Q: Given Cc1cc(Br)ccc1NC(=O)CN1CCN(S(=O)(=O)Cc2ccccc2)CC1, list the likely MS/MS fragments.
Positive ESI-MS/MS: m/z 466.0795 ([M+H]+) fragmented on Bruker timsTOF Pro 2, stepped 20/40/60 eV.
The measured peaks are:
84.0680:2
91.0542:100
97.0760:10
99.0917:8
189.1387:8
253.1003:11
310.0545:3
402.1168:7
466.0799:24
CCS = 208.2
